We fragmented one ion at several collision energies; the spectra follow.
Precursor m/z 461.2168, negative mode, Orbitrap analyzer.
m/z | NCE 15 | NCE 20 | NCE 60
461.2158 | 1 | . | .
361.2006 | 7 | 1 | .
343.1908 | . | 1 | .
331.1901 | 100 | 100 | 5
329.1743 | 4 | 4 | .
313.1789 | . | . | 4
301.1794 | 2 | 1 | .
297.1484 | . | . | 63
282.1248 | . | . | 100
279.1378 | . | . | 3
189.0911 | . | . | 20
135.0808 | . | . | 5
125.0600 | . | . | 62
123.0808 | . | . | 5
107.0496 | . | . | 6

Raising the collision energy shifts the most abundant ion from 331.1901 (C20H27O4-) to 282.1248 (C18H18O3-).
1. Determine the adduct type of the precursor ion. [M-H]-
2. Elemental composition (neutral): C25H34O8
3. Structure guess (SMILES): CC12CCC(=O)C=C1CCC1C2C(O)CC2(C)C1CCC2(O)C(=O)COC(=O)CCC(=O)O
4. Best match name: hydrocortisone hemisuccinate
